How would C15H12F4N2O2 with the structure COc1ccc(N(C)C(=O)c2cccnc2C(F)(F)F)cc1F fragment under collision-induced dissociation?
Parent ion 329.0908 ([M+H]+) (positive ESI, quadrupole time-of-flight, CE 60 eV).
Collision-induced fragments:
101.021=100
127.024=63
129.016=99
139.043=29
197.051=35
203.042=31
251.043=60
279.038=58
